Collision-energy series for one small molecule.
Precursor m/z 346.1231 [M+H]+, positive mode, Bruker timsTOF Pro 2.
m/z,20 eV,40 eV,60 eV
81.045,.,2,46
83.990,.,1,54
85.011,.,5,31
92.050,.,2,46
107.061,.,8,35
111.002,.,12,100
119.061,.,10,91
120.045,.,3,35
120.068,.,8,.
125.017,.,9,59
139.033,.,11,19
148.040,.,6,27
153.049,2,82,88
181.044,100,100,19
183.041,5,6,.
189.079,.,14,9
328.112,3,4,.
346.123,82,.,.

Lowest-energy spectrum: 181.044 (C8H9N2OS+) on top. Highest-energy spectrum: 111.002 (C4H3N2S+) on top.
Interpreted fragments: 189.079 C11H11NO2+; 181.044 C8H9N2OS+; 153.049 C7H9N2S+; 148.040 C8H6NO2+; 139.033 C6H7N2S+; 125.017 C5H5N2S+; 120.045 C7H6NO+; 111.002 C4H3N2S+
From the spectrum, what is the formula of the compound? C17H19N3O3S
SMILES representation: O=C(CSc1nccn1C1CC1)Nc1ccc2c(c1)OCCCO2
Which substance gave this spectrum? 2-[(1-cyclopropyl-1H-imidazol-2-yl)sulfanyl]-N-(3,4-dihydro-2H-1,5-benzodioxepin-7-yl)acetamide
